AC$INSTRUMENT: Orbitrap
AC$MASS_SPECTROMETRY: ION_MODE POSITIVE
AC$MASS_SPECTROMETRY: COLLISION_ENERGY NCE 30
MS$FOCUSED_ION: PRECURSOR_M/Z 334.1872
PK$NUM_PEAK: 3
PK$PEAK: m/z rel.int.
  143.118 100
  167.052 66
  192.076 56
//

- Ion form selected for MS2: [M+H]+
- What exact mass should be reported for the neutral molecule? 333.1801
- Proposed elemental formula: C16H23N5O3
